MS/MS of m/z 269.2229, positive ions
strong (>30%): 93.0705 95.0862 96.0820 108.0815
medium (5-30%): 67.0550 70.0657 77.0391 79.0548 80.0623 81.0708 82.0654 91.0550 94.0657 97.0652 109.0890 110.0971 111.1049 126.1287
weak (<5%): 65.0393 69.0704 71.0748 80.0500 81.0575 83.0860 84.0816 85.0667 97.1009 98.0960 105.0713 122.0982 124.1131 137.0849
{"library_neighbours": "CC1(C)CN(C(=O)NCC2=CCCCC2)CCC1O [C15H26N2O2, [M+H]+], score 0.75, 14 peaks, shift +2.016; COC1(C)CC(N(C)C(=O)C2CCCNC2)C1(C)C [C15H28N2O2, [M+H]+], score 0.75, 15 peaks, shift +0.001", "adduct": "[M+H]+", "formula": "C15H28N2O2", "smiles": "COC1(C)CC(N(C)C(=O)CC2(N)CCC2)C1(C)C", "instrument": "Bruker timsTOF Pro 2", "collision_energy": "60 eV", "ccs": "168.0"}
